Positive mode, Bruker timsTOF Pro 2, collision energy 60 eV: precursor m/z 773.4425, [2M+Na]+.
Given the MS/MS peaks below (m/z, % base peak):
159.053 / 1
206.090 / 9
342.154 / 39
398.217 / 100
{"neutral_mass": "375.2270", "formula": "C19H29N5O3", "fragments": "398.217 C19H29N5NaO3+, 342.154 C15H21N5NaO3+, 206.090 C8H13N3NaO2+", "smiles": "COC1CC(c2nnc(C)o2)N(C(=O)c2cc(C(C)C)n(C(C)(C)C)n2)C1"}
